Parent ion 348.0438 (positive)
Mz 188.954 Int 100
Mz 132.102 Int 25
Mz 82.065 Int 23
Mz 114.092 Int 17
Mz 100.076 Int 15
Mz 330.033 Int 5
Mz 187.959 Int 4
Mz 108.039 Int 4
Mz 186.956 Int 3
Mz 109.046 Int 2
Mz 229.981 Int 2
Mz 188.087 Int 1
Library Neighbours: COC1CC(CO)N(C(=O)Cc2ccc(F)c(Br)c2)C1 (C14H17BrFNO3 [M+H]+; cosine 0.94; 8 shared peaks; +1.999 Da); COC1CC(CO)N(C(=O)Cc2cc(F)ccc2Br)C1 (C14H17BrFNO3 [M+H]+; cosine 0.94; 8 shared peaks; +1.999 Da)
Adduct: [M+H]+
Formula: C14H14BrN5O
Fragments: 100.076 C5H10NO+; 82.065 C5H8N+
Rdbe: 10
Groups: amide; pyrazole; aryl bromide; alkyne
Smiles: C#CC(C)(CC)NC(=O)c1ccc(-n2cc(Br)cn2)nn1
Instrument: Bruker timsTOF Pro 2
Collision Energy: 40 eV
Ccs: 164.8
